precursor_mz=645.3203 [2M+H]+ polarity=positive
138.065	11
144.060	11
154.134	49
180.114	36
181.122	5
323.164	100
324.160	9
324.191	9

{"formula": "C14H22N6OS", "fragments": "323.164 C14H23N6OS+; 180.114 C9H14N3O+; 154.134 C8H16N3+; 144.060 C5H10N3S+; 138.065 C6H8N3O+", "groups": "urea; pyrazole", "smiles": "Cc1nn(C(C)C)c(C)c1NC(=O)Nc1nnc(C(C)C)s1", "instrument": "Bruker timsTOF Pro 2", "collision_energy": "20/40/60 eV combined", "ccs": "257.9"}
